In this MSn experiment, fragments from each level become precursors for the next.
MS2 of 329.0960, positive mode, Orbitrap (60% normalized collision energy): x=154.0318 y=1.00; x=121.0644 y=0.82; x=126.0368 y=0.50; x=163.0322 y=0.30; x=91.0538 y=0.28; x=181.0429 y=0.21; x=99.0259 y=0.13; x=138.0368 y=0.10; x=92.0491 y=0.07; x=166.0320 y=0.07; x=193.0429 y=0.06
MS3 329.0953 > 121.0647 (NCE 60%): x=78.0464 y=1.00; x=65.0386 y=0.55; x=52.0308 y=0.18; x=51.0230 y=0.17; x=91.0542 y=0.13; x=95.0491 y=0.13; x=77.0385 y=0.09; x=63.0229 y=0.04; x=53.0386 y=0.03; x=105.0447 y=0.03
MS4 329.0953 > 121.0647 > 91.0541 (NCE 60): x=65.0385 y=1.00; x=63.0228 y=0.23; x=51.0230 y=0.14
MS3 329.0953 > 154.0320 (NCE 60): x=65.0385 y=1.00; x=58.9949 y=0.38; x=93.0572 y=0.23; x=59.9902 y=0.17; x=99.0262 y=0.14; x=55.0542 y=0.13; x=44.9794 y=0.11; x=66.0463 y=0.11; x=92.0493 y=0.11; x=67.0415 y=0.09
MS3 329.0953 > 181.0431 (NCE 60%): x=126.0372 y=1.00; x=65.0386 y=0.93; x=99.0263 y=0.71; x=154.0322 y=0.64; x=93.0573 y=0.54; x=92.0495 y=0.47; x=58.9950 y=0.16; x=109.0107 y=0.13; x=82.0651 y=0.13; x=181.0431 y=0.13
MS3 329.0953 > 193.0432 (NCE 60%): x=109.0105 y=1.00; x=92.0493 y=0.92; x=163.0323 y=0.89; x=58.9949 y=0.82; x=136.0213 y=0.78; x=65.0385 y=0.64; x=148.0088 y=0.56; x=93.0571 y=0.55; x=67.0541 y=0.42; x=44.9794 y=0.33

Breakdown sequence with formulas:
C17H17N2O3S+ -(C9H8N2O2S)-> C8H9O+ -(CH2O)-> C7H7+
C17H17N2O3S+ -(C9H8O2)-> C8H9N2OS+
C17H17N2O3S+ -(C8H8O2)-> C9H9N2OS+
Ionized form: [M+H]+. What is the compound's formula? C17H16N2O3S. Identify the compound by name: 3-[2-(3-methoxyphenyl)-2-oxoethyl]-5,6-dimethylthieno[2,3-d]pyrimidin-4(3H)-one. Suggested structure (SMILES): c12ncn(CC(=O)c3cccc(OC)c3)c(=O)c1c(C)c(C)s2.
